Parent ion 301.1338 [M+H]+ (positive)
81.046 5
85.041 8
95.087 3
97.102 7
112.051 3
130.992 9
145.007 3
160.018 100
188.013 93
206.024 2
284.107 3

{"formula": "C12H20N4O3S", "precursor_ion": "C12H21N4O3S+", "rdbe": "5", "smiles": "NS(=O)(=O)c1cnn(CC(=O)NC2CCCCCC2)c1", "instrument": "Bruker timsTOF Pro 2", "collision_energy": "40 eV", "ccs": "179.8"}
